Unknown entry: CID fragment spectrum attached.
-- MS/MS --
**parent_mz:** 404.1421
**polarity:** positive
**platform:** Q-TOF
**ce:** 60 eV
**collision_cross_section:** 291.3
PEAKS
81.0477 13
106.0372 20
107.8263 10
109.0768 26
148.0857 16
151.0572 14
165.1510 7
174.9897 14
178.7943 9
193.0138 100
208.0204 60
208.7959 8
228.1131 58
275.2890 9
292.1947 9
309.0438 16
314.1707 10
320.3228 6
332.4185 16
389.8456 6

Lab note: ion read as [M+H]+, so M = 404.1421 - 1.0073 = 403.1348 Da.
Formula: C20H22FN3O3S, -4.4 ppm, RDBE 11 (one of 144 candidates at 10 ppm).
Explained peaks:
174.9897 C9H2FNS+, loss of C11H21N2O3
151.0572 C9H11S+, loss of C11H12FN3O3
148.0857 C8H10N3+, loss of C12H13FO3S
Structure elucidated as CCc1nc(C2CCCCN2C(=O)c2sc3cccc(F)c3c2COC)no1; its formula is C20H22FN3O3S.
